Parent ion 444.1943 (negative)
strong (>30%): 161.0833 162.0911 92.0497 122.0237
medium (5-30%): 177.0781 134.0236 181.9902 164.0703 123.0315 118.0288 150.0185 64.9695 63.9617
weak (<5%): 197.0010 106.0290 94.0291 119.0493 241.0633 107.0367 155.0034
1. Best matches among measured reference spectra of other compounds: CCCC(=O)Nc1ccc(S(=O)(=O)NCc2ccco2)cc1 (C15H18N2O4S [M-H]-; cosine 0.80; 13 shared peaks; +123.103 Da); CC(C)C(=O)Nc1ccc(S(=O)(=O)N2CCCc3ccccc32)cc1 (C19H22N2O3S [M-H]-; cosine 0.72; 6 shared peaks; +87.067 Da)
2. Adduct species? [M-H]-
3. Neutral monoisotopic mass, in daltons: 445.2035
4. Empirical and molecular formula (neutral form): C23H31N3O4S
5. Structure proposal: CC(C)C(=O)Nc1ccc(S(=O)(=O)NCCCN2CCOC(c3ccccc3)C2)cc1
6. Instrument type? Orbitrap ID-X
7. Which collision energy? 60% (normalized)
